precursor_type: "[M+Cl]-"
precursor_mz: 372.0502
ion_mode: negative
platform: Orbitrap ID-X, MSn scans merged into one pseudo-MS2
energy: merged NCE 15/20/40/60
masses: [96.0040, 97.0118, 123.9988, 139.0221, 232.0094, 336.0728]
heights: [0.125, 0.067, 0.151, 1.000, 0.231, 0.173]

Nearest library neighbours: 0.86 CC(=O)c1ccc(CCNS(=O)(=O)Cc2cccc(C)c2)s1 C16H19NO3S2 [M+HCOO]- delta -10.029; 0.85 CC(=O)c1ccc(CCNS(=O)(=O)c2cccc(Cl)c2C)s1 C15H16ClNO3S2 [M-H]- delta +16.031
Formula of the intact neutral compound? C16H19NO3S2
Precursor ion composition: C16H19ClNO3S2-
Fragment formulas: 336.0728 C16H18NO3S2-, 139.0221 C7H7OS-, 96.0040 C5H4S-
What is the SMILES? CC(=O)c1ccc(CCNS(=O)(=O)CCc2ccccc2)s1
